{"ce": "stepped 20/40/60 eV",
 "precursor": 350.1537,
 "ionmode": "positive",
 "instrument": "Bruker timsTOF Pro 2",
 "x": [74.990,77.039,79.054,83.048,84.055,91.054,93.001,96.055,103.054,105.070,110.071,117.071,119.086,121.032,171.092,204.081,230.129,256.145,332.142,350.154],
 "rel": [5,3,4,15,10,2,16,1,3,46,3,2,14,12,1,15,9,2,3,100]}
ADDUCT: [M+H]+
FORMULA: C17H23N3O3S
RDBE: 8
GROUPS: amide; benzene ring; pyrazole
SMILES: CCS(=O)(=O)CCn1cc(NC(=O)CCc2ccc(C)cc2)cn1
